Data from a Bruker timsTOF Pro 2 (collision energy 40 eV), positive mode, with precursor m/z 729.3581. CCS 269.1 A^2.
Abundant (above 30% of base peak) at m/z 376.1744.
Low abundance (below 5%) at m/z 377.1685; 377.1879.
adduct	[2M+Na]+
formula	C19H23N5O2
precursor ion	C38H46N10NaO4+
